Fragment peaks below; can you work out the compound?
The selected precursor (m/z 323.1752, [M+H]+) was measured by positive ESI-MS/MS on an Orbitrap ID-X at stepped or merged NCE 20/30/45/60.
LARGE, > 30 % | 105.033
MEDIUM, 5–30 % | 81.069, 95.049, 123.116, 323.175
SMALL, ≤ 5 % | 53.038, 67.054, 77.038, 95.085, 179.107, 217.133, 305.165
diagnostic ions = 105.033 = benzoyl; 77.038 = phenyl
formula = C20H22N2O2
rdbe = 11
smiles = CC1CN(C(=O)c2ccccc2)C(C)CN1C(=O)c1ccccc1
